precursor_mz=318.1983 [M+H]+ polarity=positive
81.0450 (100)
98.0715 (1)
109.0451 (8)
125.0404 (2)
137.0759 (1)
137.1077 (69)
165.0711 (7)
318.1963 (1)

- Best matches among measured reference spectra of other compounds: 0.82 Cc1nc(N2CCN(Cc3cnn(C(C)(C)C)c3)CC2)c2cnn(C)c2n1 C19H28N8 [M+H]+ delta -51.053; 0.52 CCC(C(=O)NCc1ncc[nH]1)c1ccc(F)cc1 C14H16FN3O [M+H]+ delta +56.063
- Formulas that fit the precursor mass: C15H25F2N3O2 (-1.5 ppm), C18H24FN3O (+2.2 ppm), C16H29FNO2P (-3.1 ppm), C17H29ClFNO (-3.6 ppm), C12H26F3N3O3 (-5.1 ppm); 16 CHNOPSFCl formulas within 10 ppm
- Write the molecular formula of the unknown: C18H24FN3O
- Major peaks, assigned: 165.0711 C10H10FO+, 137.1077 C8H13N2+, 109.0451 C7H6F+, 81.0450 C4H5N2+
- Signature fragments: 109.0451 = fluorobenzyl
- What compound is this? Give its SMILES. CC(C)(C)n1cc(CNC2CCCOc3ccc(F)cc32)cn1
- Instrument: Bruker timsTOF Pro 2
- CE: stepped 20/40/60 eV
- CCS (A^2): 181.5
